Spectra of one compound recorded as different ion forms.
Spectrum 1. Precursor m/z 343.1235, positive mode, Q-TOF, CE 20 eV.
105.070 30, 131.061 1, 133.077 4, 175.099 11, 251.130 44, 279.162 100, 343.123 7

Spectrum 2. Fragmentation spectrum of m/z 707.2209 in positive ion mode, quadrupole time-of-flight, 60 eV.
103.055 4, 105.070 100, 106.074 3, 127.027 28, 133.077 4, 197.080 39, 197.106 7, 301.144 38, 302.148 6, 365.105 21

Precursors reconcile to 342.1162 from 343.1235 as [M+H]+, 342.1158 from 707.2209 as [2M+Na]+.
1. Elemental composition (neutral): C17H18N4O2S
2. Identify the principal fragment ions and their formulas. from the [M+H]+ precursor, 175.099 C9H11N4+; 105.070 C8H9+
3. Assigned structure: n1nc(-c2ccccn2)n(CC)c1S(=O)(=O)Cc1ccc(C)cc1
